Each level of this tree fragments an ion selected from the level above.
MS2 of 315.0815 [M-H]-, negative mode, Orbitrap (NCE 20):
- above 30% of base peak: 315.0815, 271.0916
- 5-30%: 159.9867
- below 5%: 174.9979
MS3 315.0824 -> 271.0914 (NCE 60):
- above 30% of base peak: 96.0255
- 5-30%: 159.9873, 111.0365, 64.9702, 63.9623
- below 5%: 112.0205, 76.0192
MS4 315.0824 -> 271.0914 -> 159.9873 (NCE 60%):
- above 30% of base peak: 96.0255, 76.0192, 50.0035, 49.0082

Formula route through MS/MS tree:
C13H16FN2O4S- -(CO2)-> C12H16FN2O2S- -(C7H13N)-> C5H3FNO2S-
Empirical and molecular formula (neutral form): C13H17FN2O4S
Translate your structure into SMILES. CCC1(C(=O)O)CCN(S(=O)(=O)c2cncc(F)c2)CC1
